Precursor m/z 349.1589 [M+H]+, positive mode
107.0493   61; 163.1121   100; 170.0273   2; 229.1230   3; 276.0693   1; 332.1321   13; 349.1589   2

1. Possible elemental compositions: C16H18F2N6O (+1.7 ppm), C18H24N2O3S (+2.5 ppm), C14H24N2O8 (-4.7 ppm); 34 CHNOPSFCl formulas within 5 ppm
2. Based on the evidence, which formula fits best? C18H24N2O3S
3. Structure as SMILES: CCCCOc1ccc(CCC=C2SC(=O)N(CCN)C2=O)cc1
4. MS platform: Orbitrap ID-X
5. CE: NCE 30
